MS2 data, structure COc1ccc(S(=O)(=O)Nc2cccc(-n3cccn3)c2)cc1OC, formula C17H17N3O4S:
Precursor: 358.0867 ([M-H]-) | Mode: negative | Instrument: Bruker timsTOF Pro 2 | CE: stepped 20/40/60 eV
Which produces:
|Peak m/z|Rel. Int.|
|:---|:---|
|358.0878|100|
|343.0648|12|
|342.0578|12|
|328.0409|9|
|314.0632|7|
|279.1023|9|
|278.0944|6|
|264.0787|35|
|237.0723|3|
|236.0836|12|
|211.0647|5|
|208.0881|5|
|196.0402|3|
|167.0616|2|
|158.0722|4|
|95.0139|3|
